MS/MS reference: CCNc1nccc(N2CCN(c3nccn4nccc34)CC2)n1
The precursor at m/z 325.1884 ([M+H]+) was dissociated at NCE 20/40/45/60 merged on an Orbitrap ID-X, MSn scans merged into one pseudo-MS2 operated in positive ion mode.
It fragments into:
325.188 75
191.129 9
187.098 100
165.113 37
161.082 50
137.082 10
136.050 11
134.071 6
